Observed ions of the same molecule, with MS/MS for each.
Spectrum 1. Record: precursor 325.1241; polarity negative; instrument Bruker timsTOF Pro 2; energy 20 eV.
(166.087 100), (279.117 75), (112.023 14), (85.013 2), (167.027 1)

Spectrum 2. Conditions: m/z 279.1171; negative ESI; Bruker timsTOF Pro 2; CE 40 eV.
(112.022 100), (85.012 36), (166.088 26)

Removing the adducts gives 280.1259 from 325.1241 as [M+HCOO]-; 280.1244 from 279.1171 as [M-H]-.
1. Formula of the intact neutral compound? C14H20N2O2S
2. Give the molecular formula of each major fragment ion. from the [M+HCOO]- precursor, 279.117 C14H19N2O2S-; 166.087 C9H12NO2-; 112.023 C5H6NS-
3. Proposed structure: C12CCC(C1)C(NC(=O)Nc1ccc(C)s1)C2CO
